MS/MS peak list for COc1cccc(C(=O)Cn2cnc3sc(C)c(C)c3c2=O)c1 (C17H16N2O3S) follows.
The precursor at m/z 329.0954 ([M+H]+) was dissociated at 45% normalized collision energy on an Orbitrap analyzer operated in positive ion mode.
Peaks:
s >30%: [154.0320 / 121.0647 / 329.0956 / 193.0432 / 181.0431]
m 5-30%: [163.0325 / 135.0440 / 126.0371 / 138.0372 / 166.0322 / 91.0541 / 164.0706 / 211.0537 / 149.0598 / 121.0283 / 272.0743 / 98.0712 / 164.0165]
w <5%: [311.0852 / 148.0756]
